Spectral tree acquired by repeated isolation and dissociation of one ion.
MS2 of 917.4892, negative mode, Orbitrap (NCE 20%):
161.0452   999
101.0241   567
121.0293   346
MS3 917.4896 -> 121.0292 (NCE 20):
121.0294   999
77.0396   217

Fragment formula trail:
C49H73O16- -(C42H68O14)-> C7H5O2-
1. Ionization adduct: [M+HCOO]-
2. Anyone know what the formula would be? C48H72O14
3. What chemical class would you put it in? Prenol lipids / Triterpenoids
4. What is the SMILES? CC1(C)CC(OC(=O)c2ccccc2)C2(CO)C(O)CC3(C)C(=CCC4C5(C)CCC(OC6OCC(O)C(OC7OC(CO)C(O)C(O)C7O)C6O)C(C)(C)C5CCC43C)C2C1
